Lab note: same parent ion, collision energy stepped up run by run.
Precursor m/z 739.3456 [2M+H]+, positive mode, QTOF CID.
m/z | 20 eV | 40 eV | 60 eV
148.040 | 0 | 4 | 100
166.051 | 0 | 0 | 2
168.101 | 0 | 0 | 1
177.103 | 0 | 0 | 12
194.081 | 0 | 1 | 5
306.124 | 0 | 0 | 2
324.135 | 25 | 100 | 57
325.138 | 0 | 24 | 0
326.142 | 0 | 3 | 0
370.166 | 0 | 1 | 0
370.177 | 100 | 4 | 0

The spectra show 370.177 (C20H24N3O4+) as the strongest signal at low energy, with 148.040 (C8H6NO2+) taking its place at high energy.
For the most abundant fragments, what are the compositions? 370.177 C20H24N3O4+; 324.135 C18H18N3O3+; 177.103 C10H13N2O+; 148.040 C8H6NO2+. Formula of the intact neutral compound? C20H23N3O4. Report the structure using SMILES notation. O=C(OCC)c1c(C)[nH]c(C(=O)Nc2ccc(N3CCCC3=O)cc2)c1C. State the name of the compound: ethyl 2,4-dimethyl-5-{[4-(2-oxopyrrolidin-1-yl)phenyl]carbamoyl}-1H-pyrrole-3-carboxylate.
